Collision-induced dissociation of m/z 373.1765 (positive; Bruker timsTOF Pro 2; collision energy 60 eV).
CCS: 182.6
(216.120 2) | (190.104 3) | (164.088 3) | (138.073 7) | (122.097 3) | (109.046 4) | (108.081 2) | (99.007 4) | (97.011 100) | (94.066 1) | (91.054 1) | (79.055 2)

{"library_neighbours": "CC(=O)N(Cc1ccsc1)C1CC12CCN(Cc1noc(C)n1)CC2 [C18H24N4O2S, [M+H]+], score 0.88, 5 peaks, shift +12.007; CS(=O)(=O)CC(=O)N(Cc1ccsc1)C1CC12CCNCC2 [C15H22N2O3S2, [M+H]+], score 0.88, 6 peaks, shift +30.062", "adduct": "[M+H]+", "candidate_formulas": "C18H26F2N2O2S (+2.5 ppm), C16H28F3O4P (+4.0 ppm), C21H25FN2OS (+5.5 ppm), C13H21FN8O4 (+6.0 ppm), C12H25FN4O8 (+9.6 ppm); 81 CHNOPSFCl formulas within 10 ppm", "formula": "C18H26F2N2O2S", "fragments": "138.073 C5H10F2NO+, 109.046 C4H7F2O+, 97.011 C5H5S+", "smiles": "CC(=O)N(Cc1ccsc1)C1CC12CCN(CCOCC(F)F)CC2"}
